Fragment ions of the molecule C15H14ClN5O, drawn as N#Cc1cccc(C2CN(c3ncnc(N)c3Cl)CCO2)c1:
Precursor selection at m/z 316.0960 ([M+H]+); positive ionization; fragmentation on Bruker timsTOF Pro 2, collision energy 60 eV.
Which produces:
strong (>30%): 100.990 127.006 128.049 [C9H6N+] 157.028 [C5H6ClN4+]
medium (5-30%): 103.054 [C8H7+] 109.063 112.990 [C4H2ClN2+] 117.009 130.018 [C4H5ClN3+] 135.068 143.025 144.020 144.033 [C5H7ClN3+]
